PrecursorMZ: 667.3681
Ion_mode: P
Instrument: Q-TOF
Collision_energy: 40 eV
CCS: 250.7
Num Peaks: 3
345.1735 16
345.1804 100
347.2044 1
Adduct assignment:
[2M+Na]+
Predicted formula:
C17H26N2O4
